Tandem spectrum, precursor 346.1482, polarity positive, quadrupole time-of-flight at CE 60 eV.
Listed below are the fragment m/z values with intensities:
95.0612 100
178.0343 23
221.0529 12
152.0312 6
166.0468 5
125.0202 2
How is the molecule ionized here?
[M+H]+
Determine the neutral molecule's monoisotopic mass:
345.1401
Any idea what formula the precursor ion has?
C17H18F2N5O+
MS2 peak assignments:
221.0529 C11H7F2N2O+, 178.0343 C9H4F2N2+
The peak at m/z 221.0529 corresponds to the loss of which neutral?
C6H11N3
What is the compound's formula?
C17H17F2N5O
Structure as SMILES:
Cc1cc(C(=O)N(C)Cc2nccn2C)nn1-c1ccc(F)cc1F
